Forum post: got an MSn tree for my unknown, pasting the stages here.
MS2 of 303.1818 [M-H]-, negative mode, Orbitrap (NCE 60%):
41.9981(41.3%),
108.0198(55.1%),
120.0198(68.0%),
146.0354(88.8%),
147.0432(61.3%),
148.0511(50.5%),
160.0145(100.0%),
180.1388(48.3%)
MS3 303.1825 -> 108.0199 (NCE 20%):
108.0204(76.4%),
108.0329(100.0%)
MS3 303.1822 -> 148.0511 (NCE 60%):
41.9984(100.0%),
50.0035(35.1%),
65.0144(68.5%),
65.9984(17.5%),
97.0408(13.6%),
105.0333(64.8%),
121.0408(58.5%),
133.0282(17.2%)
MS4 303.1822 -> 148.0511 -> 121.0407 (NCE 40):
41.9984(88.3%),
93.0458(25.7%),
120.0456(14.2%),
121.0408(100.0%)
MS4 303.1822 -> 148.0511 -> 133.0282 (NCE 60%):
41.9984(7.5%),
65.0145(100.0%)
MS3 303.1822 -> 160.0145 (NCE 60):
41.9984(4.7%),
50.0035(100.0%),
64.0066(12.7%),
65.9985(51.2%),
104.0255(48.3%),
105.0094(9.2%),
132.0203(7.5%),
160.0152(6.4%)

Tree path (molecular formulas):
C16H23N4O2- -(C9H17NO)-> C7H6N3O- -(CHN)-> C6H5N2O-
C16H23N4O2- -(C9H17NO)-> C7H6N3O- -(CH3)-> C6H3N3O-
C16H23N4O2- -(C9H21N)-> C7H2N3O2-
Deduce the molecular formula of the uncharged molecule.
C16H24N4O2
Any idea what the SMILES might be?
Cc1nn2cc[nH]c(=O)c2c1C(=O)N(CC(C)C)CC(C)C
